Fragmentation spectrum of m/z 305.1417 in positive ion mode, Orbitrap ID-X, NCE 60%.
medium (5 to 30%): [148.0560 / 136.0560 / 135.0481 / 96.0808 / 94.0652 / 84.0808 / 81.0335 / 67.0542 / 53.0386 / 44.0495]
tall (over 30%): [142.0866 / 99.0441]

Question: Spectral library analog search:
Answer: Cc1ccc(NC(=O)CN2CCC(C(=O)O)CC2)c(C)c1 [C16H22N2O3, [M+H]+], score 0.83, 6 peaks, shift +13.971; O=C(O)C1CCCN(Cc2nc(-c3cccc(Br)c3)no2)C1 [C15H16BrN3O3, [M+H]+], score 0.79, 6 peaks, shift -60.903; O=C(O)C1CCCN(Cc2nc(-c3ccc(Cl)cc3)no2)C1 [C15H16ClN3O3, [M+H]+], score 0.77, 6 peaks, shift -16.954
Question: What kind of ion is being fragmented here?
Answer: [M+H]+
Question: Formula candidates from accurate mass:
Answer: C14H24O5S (-0.1 ppm), C10H20F4N4S (-0.2 ppm), C15H17FN4O2 (+2.9 ppm), C15H20N4OS (-4.5 ppm), C9H19F3N4O4 (-4.7 ppm); 17 CHNOPSFCl formulas within 5 ppm
Question: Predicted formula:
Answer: C15H17FN4O2
Question: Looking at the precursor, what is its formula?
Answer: C15H18FN4O2+
Question: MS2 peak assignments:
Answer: 142.0866 C7H12NO2+, 99.0441 C5H7O2+, 96.0808 C6H10N+, 81.0335 C5H5O+, 44.0495 C2H6N+
Question: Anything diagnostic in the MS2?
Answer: 84.0808 = tetrahydropyridinium (piperidine type)
Question: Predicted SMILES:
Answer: c1cccc(-n2nncc2CN2CCC(C(=O)O)CC2)c1F
